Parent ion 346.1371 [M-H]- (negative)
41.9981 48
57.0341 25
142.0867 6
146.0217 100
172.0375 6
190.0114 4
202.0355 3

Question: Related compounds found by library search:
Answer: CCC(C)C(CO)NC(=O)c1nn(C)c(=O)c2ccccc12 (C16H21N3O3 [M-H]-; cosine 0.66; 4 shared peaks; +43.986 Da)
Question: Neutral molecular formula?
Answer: C15H20F3N3O3
Question: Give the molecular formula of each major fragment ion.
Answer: 146.0217 C6H3F3N-; 57.0341 C3H5O-; 41.9981 CNO-
Question: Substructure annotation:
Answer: amide; alcohol; tertiary amine; pyridine; morpholine; trifluoromethyl
Question: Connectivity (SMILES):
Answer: CC1COCC(CO)(CNC(=O)c2ccnc(C(F)(F)F)c2)N1C
Question: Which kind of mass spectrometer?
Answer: Orbitrap ID-X
Question: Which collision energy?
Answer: 60% (normalized)
